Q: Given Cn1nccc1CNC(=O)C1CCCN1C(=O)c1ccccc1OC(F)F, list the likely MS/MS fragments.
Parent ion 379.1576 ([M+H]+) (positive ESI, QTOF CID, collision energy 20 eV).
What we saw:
240.083 <100%> | 268.079 <40%> | 171.026 <35%> | 379.158 <31%> | 95.061 <21%> | 359.152 <8%>
CCS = 179.3
